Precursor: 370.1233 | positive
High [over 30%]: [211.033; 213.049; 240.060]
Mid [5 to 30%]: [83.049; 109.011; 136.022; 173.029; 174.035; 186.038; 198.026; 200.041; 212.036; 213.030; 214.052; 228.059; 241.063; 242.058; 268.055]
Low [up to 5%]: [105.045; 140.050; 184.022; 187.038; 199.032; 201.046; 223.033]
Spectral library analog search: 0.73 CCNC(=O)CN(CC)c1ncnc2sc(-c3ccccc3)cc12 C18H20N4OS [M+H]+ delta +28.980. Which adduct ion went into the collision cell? [M+H]+. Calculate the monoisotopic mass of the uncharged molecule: 369.1147. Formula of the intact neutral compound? C19H19N3O3S. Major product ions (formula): 240.060 C13H10N3S+; 213.049 C12H9N2S+; 211.033 C12H7N2S+. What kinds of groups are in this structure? amide; benzene ring; pyridine; thiazole. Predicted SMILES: c12ccccc1sc(-c1ccc(NC(=O)COCC3CCOC3)nc1)n2. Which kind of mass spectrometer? Bruker timsTOF Pro 2. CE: 60 eV. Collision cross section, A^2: 189.9.
